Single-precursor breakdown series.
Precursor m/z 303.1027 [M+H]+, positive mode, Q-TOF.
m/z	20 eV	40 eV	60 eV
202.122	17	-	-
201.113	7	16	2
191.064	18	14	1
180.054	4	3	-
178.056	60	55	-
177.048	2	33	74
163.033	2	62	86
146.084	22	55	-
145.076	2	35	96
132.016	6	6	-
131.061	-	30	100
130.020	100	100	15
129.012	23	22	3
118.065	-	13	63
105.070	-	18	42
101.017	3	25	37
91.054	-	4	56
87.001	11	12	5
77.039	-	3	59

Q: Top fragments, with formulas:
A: 129.012 C4H5N2OS+, 105.070 C8H9+, 101.017 C3H5N2S+, 91.054 C7H7+, 87.001 C2H3N2S+, 77.039 C6H5+
Q: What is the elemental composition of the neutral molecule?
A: C13H14N6OS
Q: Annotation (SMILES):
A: Cc1cc(C)cc(-n2nnnc2SCc2nnc(C)o2)c1
